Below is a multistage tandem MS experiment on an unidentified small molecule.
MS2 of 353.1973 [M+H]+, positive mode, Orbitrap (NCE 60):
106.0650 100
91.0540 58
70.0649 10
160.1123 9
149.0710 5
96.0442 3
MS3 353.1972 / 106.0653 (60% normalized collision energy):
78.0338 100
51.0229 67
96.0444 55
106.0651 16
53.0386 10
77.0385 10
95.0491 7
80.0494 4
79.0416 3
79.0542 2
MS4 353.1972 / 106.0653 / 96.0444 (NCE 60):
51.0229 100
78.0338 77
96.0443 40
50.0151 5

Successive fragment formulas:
C20H25N4O2+, minus C13H17N3O2 gives C7H8N+
- What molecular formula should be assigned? C20H24N4O2
- Which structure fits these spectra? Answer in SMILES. C(=O)(NC1CCCN(Cc2ccccc2)C1=O)NC(C)c1ccccn1
